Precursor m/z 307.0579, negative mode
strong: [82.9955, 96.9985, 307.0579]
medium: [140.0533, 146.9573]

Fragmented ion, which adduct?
[M-H]-
Formula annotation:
C14H16N2O2S2
Deduced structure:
CCCN=C(NS(=O)(=O)c1cccs1)c1ccccc1
Which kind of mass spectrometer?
Orbitrap ID-X
Energy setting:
NCE 20/45/60 merged
